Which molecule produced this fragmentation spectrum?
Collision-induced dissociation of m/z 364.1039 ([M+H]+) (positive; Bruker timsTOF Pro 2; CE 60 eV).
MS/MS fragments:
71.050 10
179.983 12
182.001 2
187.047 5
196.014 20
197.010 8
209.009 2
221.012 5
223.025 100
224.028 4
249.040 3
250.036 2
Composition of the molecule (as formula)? C15H17ClF3N3O2
Putative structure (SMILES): O=C(C1CCCO1)N1CCN(c2ncc(C(F)(F)F)cc2Cl)CC1
